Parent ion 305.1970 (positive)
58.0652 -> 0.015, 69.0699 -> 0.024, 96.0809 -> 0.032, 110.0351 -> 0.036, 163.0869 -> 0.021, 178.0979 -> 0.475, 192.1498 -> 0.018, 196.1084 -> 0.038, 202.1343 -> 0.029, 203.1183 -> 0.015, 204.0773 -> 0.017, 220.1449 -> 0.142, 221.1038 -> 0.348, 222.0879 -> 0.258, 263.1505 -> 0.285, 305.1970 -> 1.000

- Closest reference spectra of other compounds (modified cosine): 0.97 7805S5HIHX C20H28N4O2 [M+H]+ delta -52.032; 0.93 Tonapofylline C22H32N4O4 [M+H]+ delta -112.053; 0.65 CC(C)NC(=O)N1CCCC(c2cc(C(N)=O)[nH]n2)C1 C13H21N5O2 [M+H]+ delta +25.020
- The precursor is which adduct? [M+H]+
- Neutral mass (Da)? 304.1899
- Which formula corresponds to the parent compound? C16H24N4O2
- Formula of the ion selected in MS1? C16H25N4O2+
- Neutral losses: C3H6 (propene) to 263.1505
- Sum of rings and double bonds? 7
- Give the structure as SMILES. [nH]1c(C2CCCC2)nc2c1c(=O)n(CCC)c(=O)n2CCC
- Annotated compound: 1,3-dipropyl-8-cyclopentylxanthine [dpcpx]
- MS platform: Orbitrap ID-X
- Energy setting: merged NCE 20/45/60
